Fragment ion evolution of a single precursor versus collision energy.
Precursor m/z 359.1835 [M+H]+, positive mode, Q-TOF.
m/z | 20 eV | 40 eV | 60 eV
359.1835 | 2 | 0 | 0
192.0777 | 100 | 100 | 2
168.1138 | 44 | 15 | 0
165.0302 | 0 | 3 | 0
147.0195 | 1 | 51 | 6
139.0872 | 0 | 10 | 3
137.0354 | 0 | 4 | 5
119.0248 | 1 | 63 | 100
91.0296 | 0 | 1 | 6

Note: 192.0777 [C9H10N3O2+] is the top peak at low CE, replaced by 119.0248 [C6H3N2O+] once the energy is high.
Q: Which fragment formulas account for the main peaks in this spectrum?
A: 192.0777 C9H10N3O2+; 168.1138 C8H14N3O+; 147.0195 C7H3N2O2+; 139.0872 C7H11N2O+; 119.0248 C6H3N2O+
Q: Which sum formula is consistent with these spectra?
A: C17H22N6O3
Q: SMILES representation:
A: Cc1noc(C2CCCN(C(=O)Nc3ccnc(C(=O)N(C)C)c3)C2)n1
